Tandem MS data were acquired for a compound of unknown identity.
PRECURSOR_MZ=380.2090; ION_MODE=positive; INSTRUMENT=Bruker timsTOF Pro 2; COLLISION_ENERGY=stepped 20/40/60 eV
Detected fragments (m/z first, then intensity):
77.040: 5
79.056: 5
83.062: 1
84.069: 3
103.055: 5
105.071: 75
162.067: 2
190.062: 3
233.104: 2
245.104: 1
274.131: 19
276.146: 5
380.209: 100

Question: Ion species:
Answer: [M+H]+
Question: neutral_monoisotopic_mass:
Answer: 379.2008
Question: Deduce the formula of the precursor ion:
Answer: C21H26N5O2+
Question: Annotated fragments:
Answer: 274.131 C13H16N5O2+, 105.071 C8H9+, 103.055 C8H7+, 79.056 C6H7+, 77.040 C6H5+
Question: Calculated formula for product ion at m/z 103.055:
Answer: C8H7+
Question: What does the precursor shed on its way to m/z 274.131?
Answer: C8H10
Question: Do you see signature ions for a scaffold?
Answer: 77.040 = phenyl
Question: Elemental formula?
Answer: C21H25N5O2
Question: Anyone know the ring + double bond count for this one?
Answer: 12
Question: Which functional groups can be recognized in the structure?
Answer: amide; tertiary amine; benzene ring; pyridine; piperazine; pyrazole
Question: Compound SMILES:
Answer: Cc1cc(C(=O)N2CCN(Cc3ccccc3C)CC2)c2c(=O)[nH]n(C)c2n1
